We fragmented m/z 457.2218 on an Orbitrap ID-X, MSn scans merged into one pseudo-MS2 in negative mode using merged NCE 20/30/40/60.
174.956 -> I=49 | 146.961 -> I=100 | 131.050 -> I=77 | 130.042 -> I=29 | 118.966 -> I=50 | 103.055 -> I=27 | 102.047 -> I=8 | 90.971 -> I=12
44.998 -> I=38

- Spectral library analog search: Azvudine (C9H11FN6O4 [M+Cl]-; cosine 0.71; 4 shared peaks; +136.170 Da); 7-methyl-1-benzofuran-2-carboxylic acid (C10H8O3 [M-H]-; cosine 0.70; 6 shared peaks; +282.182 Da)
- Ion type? [M-H]-
- Monoisotopic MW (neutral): 458.2305
- Possible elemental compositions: C18H38N2O9S (-1.6 ppm), C14H32ClFN10O4 (+2.2 ppm), C26H34O7 (-3.0 ppm), C19H34N6O5S (-4.5 ppm); 74 CHNOPSFCl formulas within 5 ppm
- Anyone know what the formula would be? C26H34O7
- Formula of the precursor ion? C26H33O7-
- Give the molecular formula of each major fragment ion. 131.050 C9H7O-; 130.042 C9H6O-; 103.055 C8H7-; 102.047 C8H6-; 44.998 CHO2-
- Compound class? Lipids and lipid-like molecules > Fatty Acyls > Fatty acids and conjugates
- Functional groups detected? carboxylic acid; ester; methoxy; epoxide; prenyl
- Which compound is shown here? fumagillin
- Structure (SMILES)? COC1C(OC(=O)C=CC=CC=CC=CC(=O)O)CCC2(CO2)C1C1(C)OC1CC=C(C)C
- Genus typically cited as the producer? Aspergillus
